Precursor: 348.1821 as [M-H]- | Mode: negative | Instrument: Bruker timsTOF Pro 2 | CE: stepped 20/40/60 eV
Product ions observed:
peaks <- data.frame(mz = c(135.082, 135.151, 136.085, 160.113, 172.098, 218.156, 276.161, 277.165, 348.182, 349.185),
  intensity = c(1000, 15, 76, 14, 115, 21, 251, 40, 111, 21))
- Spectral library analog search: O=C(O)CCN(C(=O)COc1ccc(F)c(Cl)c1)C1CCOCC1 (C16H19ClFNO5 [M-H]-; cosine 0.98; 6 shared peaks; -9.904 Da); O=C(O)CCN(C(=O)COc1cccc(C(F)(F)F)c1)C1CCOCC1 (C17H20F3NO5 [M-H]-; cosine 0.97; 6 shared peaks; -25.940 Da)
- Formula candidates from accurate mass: C19H27NO5 (+1.3 ppm), C10H26F3N7OS (+6.3 ppm), C23H27NS (+8.5 ppm); 30 CHNOPSFCl formulas within 10 ppm
- Proposed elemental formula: C19H27NO5
- Fragment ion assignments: 276.161 C16H22NO3-, 172.098 C8H14NO3-, 135.082 C9H11O-
- Structure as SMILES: O=C(O)CCN(C(=O)COc1c(C)cc(C)cc1C)C1CCOCC1
